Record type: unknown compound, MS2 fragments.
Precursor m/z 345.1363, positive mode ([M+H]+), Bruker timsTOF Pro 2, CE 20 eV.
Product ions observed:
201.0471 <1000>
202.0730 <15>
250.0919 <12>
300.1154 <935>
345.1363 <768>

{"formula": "C17H17FN4O3", "smiles": "COC1CC(C(N)=O)N(C(=O)c2ccc(-c3cncnc3)cc2F)C1", "name": "(2S,4S)-1-[2-fluoro-4-(pyrimidin-5-yl)benzoyl]-4-methoxypyrrolidine-2-carboxamide"}
